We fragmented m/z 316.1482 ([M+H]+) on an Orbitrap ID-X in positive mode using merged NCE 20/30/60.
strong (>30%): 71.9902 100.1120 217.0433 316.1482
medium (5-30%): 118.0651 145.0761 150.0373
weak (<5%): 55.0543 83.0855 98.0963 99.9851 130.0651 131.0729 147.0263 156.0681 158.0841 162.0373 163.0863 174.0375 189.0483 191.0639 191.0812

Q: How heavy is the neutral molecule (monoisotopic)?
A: 315.1405
Q: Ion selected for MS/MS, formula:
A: C17H22N3OS+
Q: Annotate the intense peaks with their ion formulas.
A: 217.0433 C11H9N2OS+, 100.1120 C6H14N+, 55.0543 C4H7+
Q: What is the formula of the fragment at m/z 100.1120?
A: C6H14N+
Q: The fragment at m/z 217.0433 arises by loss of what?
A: C6H13N
Q: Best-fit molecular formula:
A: C17H21N3OS
Q: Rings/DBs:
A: 9
Q: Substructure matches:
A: amide, benzene ring, piperidine
Q: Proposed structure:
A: Cc1ccc(-c2nsc(C(=O)N3CCCC(C)C3)c2N)cc1
